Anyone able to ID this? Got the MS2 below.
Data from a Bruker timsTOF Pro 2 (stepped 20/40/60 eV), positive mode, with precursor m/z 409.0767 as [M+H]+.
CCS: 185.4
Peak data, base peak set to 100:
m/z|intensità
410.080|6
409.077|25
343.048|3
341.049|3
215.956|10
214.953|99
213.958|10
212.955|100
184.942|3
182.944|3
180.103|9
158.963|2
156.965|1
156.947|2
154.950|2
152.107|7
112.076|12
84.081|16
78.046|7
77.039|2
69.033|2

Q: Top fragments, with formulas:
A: 212.955 C8H6BrO2+, 112.076 C6H10NO+, 84.081 C5H10N+
Q: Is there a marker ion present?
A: 84.081 = tetrahydropyridinium (piperidine type)
Q: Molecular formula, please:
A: C18H21BrN2O4
Q: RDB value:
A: 9
Q: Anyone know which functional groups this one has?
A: amide, benzene ring, piperidine, aryl bromide
Q: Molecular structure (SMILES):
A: O=C(NCc1cc(Br)c2c(c1)OCO2)C1CCCN(C(=O)C2CC2)C1
